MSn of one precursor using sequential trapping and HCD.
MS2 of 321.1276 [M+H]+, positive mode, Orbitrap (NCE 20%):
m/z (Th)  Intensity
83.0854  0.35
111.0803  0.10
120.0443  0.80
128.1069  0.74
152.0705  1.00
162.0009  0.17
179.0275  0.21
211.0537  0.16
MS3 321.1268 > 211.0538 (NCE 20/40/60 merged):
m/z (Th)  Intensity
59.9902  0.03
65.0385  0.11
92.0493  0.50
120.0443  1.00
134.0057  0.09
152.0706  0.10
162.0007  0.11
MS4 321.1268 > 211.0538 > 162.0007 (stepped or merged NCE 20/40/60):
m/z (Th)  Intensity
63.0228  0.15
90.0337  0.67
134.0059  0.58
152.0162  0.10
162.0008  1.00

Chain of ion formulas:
C16H21N2O3S+ -(C7H10O)-> C9H11N2O2S+ -(CH7NO)-> C8H4NOS+
Molecular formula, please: C16H20N2O3S. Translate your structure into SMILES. COC(=O)c1ccccc1NC(=S)NC(=O)C1CCCCC1.
